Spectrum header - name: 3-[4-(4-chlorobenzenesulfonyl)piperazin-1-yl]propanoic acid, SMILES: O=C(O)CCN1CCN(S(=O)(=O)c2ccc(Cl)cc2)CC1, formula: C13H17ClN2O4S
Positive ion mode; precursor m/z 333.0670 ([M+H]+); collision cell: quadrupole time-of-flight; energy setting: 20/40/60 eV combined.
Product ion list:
                  MZ    RelativeIntensity           Annotation
             333.067                  100       C13H18ClN2O4S+
             273.046                   99       C11H14ClN2O2S+
             158.106                    4           C7H14N2O2+
             116.072                   59            C5H10NO2+
             115.064                   16             C5H9NO2+
             111.001                    4
              99.092                   30             C5H11N2+
              97.077                   35              C5H9N2+
              83.061                    5              C4H7N2+
              82.053                    3              C4H6N2+
              74.060                   16              C3H8NO+
              73.029                    2              C3H5O2+
              70.066                   11               C4H8N+
              68.049                    3               C4H6N+
Ion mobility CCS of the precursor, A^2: 176.7
